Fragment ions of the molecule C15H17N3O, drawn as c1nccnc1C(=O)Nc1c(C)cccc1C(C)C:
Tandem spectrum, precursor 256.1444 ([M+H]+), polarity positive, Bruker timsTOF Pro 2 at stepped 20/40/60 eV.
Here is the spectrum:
79.030 (28, C4H3N2+), 91.055 (11, C7H7+), 107.024 (10, C5H3N2O+), 158.097 (9, C11H12N+), 169.077 (6), 196.088 (100, C12H10N3+), 214.098 (74, C12H12N3O+), 238.135 (6, C15H16N3+)
CCS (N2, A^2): 157.7
